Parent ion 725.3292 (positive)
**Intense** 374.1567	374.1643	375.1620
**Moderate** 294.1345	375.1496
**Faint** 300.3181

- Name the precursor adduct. [2M+Na]+
- Empirical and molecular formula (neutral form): C19H21N5O2
- Precursor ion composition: C38H42N10NaO4+
- Exercise: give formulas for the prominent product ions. 294.1345 C16H16N5O+
- Double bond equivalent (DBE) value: 12
- Propose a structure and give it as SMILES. Cc1[nH]c(C#N)cc1C(=O)N1CC2CCCC2(c2nnc(C3CC3)o2)C1
- Instrument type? Bruker timsTOF Pro 2
- CE: 60 eV
- Collision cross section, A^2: 270.7
